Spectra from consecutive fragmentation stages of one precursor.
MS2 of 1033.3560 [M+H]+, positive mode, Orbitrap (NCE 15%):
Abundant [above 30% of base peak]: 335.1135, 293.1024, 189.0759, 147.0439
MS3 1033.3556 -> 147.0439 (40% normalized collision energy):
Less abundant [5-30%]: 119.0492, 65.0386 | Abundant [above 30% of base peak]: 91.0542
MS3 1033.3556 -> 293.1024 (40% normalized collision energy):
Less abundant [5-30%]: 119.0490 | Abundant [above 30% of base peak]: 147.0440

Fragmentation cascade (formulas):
C49H61O24+ -(C40H54O22)-> C9H7O2+
- Which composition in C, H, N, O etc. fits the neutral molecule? C49H60O24
- Any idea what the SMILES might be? CC(=O)OC1C(C)OC(OC2C(C)OC(OC3C(C)OC(c4c(O)cc(OC5OC(CO)C(O)C5O)c(C(=O)CCc5ccc(O)cc5)c4O)C(O)C3O)C(O)C2OC(=O)C=Cc2ccc(O)cc2)C(O)C1O
